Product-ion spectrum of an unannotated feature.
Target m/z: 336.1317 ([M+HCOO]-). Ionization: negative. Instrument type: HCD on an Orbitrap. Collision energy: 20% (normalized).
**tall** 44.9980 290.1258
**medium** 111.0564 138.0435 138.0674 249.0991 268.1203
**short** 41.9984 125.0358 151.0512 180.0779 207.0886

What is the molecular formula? C13H17N5O3
Assigned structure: Cc1noc(C)c1NC(=O)Cn1nc2n(c1=O)CCCC2
